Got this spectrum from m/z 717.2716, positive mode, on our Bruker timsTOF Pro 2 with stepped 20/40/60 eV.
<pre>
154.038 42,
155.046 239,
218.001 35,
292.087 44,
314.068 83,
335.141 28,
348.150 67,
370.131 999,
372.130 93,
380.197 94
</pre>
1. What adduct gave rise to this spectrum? [2M+Na]+
2. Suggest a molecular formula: C16H21N5O2S
3. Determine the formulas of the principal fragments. 370.131 C16H21N5NaO2S+; 314.068 C12H13N5NaO2S+; 154.038 C7H5N3Na+
4. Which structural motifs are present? aniline nitrogen; sulfonamide; benzene ring; imidazole; pyrazole
5. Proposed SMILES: Cc1nn(C(C)(C)C)c(C)c1S(=O)(=O)Nc1cccc2[nH]cnc12
